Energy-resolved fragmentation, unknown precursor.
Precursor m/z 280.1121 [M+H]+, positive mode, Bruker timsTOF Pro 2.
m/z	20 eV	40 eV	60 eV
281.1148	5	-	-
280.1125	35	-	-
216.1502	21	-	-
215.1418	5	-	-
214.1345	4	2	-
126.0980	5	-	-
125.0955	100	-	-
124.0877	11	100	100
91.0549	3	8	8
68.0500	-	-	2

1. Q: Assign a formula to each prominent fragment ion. 124.0877 C6H10N3+
2. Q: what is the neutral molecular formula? C13H17N3O2S
3. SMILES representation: CCc1nnc(CS(=O)(=O)Cc2ccccc2)n1C
